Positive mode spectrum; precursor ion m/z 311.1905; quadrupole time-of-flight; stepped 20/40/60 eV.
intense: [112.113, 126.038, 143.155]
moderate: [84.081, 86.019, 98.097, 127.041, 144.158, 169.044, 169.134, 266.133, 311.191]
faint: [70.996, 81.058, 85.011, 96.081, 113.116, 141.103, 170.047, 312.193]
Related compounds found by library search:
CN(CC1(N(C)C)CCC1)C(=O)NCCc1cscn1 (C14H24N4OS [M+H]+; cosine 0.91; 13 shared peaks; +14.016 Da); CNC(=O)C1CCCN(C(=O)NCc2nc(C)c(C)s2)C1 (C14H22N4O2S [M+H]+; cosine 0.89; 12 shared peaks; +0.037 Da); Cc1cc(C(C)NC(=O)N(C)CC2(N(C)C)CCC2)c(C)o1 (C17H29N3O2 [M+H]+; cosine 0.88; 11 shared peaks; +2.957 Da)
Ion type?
[M+H]+
Computed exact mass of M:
310.1827
Formulas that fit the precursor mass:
C15H26N4OS (+1.6 ppm), C14H28ClFN2O2 (+2.9 ppm), C10H21F3N8 (-2.9 ppm), C11H26N4O6 (-6.5 ppm); 19 CHNOPSFCl formulas within 10 ppm
Provide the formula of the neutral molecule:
C15H26N4OS
Assign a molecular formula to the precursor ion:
C15H27N4OS+
What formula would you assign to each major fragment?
169.044 C7H9N2OS+; 143.155 C8H19N2+; 126.038 C6H8NS+; 112.113 C7H14N+; 84.081 C5H10N+
Which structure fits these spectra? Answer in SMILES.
Cc1nc(CNC(=O)N(C)CC2(N(C)C)CCC2)sc1C
